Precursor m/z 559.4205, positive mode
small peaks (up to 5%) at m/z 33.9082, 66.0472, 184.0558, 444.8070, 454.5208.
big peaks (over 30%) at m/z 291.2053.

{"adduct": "[2M+Na]+", "formula": "C15H28N2O2", "name": "1-(azepan-1-yl)-2-[4-(1-hydroxyethyl)piperidin-1-yl]ethan-1-one", "smiles": "CC(O)C1CCN(CC(=O)N2CCCCCC2)CC1", "instrument": "Bruker timsTOF Pro 2", "collision_energy": "20 eV", "ccs": "233.9"}
